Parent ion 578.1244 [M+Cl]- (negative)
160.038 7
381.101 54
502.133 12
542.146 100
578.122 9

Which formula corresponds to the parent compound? C26H24F3N5O3S
Product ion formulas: 542.146 C26H23F3N5O3S-; 160.038 C7H5F3N-
Which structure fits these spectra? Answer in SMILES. NS(=O)(=O)c1ccc(-n2nc(CCCNC(=O)Nc3ccc(C(F)(F)F)cc3)cc2-c2ccccc2)cc1
Which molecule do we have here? PTUPB
MS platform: Orbitrap ID-X
Energy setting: 20% (normalized)
